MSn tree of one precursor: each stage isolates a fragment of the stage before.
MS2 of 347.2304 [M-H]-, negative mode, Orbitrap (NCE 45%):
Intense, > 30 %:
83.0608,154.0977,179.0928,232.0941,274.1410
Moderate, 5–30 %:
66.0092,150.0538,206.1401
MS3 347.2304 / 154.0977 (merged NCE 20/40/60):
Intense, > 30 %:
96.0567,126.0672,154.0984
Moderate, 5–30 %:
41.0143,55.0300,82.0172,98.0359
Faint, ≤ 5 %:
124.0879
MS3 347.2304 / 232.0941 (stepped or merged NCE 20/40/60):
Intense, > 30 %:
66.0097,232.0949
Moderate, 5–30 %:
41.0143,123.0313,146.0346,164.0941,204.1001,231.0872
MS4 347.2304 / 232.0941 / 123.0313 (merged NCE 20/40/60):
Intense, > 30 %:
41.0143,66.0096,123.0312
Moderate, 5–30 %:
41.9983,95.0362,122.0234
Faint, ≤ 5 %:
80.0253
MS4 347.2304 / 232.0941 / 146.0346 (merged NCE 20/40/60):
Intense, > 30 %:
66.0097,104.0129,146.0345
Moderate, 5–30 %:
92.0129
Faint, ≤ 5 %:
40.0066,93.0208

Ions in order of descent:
C16H27N8O-, minus C9H15N5 gives C7H12N3O-
C16H27N8O-, minus C7H17N gives C9H10N7O-
Question: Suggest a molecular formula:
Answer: C16H28N8O
Question: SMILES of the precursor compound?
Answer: CCN(CC)C(=O)CN(C#N)c1nc(NC(C)C)nc(NC(C)C)n1
Question: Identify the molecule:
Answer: 2-[[4,6-bis(isopropylamino)-1,3,5-triazin-2-yl](cyano)amino]-N,N-diethylacetamide
